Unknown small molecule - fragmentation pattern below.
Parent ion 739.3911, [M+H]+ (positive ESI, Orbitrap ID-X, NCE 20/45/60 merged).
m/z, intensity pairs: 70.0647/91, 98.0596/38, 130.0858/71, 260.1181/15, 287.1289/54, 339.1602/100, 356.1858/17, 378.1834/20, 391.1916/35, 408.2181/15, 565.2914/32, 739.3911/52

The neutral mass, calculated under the [M+H]+ assumption, is 739.3911 - 1.0073 = 738.3838 Da.
Mass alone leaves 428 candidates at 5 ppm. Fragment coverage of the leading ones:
C41H51FN8O2S -0.2 ppm, 100%
C35H50F4N8O5 -0.3 ppm, 100%
C30H56FN8O10P -0.4 ppm, 97%
C40H50N8O6 -2.0 ppm, 100%
Rather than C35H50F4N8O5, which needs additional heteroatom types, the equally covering C40H50N8O6 is selected (-2.0 ppm, RDBE 20).
Interpretation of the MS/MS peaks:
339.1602 C22H19N4+, loss of C18H32N4O6
287.1289 C18H15N4+, loss of C22H36N4O6
130.0858 C6H12NO2+, loss of C34H39N7O4
98.0596 C5H8NO+, loss of C35H43N7O5
70.0647 C4H8N+, loss of C36H43N7O6; pyrrolinium (proline/pyrrolidine immonium)
What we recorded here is Daclatasvir, with formula C40H50N8O6 and SMILES COC(=O)NC(C(=O)N1CCCC1c1ncc(-c2ccc(-c3ccc(-c4cnc(C5CCCN5C(=O)C(NC(=O)OC)C(C)C)[nH]4)cc3)cc2)[nH]1)C(C)C.
Can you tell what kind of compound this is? Carboxylic acids and derivatives / Amino acids, peptides, and analogues
